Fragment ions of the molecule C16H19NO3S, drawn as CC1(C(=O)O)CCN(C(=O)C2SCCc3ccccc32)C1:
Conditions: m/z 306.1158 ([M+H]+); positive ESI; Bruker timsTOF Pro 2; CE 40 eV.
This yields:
84.0811 5 C5H10N+
112.0763 5 C6H10NO+
115.0547 26 C9H7+
130.0867 4 C6H12NO2+
149.0429 100 C9H9S+
Ion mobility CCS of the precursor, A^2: 167.0
